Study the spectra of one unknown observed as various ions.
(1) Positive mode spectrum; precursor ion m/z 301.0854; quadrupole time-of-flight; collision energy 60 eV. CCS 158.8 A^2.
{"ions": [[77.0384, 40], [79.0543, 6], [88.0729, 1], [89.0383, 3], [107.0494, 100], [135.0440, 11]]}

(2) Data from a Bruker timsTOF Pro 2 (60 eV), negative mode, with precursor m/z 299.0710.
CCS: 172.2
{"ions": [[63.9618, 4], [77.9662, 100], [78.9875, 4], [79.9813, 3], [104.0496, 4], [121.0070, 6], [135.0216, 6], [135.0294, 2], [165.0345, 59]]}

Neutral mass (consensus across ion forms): 300.0781 from 301.0854 as [M+H]+, 300.0783 from 299.0710 as [M-H]-
Suggest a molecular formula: C12H16N2O5S
Assign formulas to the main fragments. from the [M-H]- precursor, 121.0070 C2H5N2O2S-, 104.0496 C7H6N-, 78.9875 CH3O2S-, 77.9662 NO2S-, 63.9618 O2S-
Give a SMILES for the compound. O=C(O)c1ccc(CNS(=O)(=O)N2CCOCC2)cc1
